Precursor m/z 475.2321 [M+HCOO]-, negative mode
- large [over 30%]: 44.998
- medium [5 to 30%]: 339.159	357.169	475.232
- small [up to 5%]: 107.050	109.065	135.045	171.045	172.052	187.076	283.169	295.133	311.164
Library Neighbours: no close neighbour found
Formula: C25H34O6
Fragments: 357.169 C21H25O5-; 339.159 C21H23O4-; 44.998 CHO2-
Class: Lipids and lipid-like molecules > Steroids and steroid derivatives > Hydroxysteroids
Groups: ketone, alcohol, steroid-type tetracycle
Name: budesonide
Smiles: CCCC1OC2CC3C4CCC5=CC(=O)C=CC5(C)C4C(O)CC3(C)C2(C(=O)CO)O1
Instrument: Orbitrap ID-X, MSn scans merged into one pseudo-MS2
Collision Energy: merged NCE 15/20/40/60
